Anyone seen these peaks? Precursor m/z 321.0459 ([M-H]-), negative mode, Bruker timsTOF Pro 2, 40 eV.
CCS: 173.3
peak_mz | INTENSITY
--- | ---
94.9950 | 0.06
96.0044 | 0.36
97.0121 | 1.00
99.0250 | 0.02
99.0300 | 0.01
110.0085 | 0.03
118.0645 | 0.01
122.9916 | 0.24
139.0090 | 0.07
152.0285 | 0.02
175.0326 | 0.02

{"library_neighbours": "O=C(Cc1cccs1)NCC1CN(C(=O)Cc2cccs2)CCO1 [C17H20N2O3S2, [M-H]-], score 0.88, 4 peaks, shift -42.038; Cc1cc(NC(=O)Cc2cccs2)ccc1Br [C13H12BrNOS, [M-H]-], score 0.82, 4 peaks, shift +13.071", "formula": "C15H15ClN2O2S", "precursor_ion": "C15H14ClN2O2S-", "smiles": "CC(NC(=O)Cc1cccs1)(C(N)=O)c1cccc(Cl)c1"}
